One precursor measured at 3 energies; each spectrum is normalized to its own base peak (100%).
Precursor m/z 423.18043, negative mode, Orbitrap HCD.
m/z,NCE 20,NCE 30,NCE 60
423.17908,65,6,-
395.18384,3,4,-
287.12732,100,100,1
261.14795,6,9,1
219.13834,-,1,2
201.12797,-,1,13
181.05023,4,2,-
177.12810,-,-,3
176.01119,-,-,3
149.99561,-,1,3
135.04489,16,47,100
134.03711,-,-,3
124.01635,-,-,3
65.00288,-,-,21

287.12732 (C17H19O4-) dominates at low energy and 135.04489 (C8H7O2-) at high energy.
adduct: [M-H]-
fragments: 287.12732 C17H19O4-, 201.12797 C14H17O-, 135.04489 C8H7O2-
formula: C25H28O6
smiles: CC(C)=CCCC(C)=CCc1c(O)cc2c(c1O)C(=O)CC(c1ccc(O)c(O)c1)O2
name: Nymphaeol a
